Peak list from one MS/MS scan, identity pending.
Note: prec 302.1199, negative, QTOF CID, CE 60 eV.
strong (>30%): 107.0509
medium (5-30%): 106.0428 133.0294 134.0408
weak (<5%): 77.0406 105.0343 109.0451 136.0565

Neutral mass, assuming [M-H]-: 302.1199 + 1.0073 = 303.1272 Da.
Got 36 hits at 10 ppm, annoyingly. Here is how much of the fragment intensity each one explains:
C17H18FNO3 +0.3 ppm, 100%
C14H19F2NO4 -3.4 ppm, 100%
C10H15F2N7O2 +5.4 ppm, 100%
C12H21N3O4S +6.3 ppm, 100%
C15H17F4NO +8.4 ppm, 100%
Both C17H18FNO3 and C14H19F2NO4 account for the product ions equally. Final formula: C17H18FNO3 (+0.3 ppm, RDBE 9).
What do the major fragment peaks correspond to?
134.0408 C8H5FN-, loss of C9H12O3
133.0294 C8H5O2-, loss of C9H12FNO
106.0428 C7H6O-, loss of C10H11FNO2
Taken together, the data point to COC(CNC(=O)Cc1ccccc1O)c1ccc(F)cc1 (C17H18FNO3).
